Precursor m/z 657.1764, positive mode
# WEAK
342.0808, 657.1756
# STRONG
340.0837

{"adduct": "[2M+Na]+", "formula": "C16H16ClN3O2", "instrument": "Bruker timsTOF Pro 2", "collision_energy": "20/40/60 eV combined", "ccs": "268.0"}
